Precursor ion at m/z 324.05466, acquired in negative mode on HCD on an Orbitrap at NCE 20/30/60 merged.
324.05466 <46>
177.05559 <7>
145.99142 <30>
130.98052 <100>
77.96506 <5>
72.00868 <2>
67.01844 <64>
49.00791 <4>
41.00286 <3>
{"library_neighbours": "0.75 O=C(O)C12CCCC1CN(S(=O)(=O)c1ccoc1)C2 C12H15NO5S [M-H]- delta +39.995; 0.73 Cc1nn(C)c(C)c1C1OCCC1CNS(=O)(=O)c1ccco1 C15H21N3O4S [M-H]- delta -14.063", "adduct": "[M-H]-", "formula": "C14H15NO6S", "fragments": "177.05559 C10H9O3-, 145.99142 C4H4NO3S-, 130.98052 C4H3O3S-, 77.96506 NO2S-, 67.01844 C4H3O-", "smiles": "COc1cccc(CC(NS(=O)(=O)c2ccoc2)C(=O)O)c1"}
